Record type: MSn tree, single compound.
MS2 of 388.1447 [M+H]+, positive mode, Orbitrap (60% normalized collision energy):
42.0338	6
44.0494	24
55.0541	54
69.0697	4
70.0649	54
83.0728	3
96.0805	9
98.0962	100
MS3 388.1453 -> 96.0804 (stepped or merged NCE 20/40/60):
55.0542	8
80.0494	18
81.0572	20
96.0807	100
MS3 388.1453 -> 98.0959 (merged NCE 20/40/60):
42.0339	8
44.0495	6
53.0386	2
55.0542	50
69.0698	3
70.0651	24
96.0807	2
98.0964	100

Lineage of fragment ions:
C18H20ClFN7+ -(C12H10ClFN6)-> C6H10N+
C18H20ClFN7+ -(C12H8ClFN6)-> C6H12N+
What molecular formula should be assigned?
C18H19ClFN7
Any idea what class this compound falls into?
Aniline and substituted anilines
Name:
Falnidamol
Tentative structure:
CN1CCC(Nc2ncc3ncnc(Nc4ccc(F)c(Cl)c4)c3n2)CC1
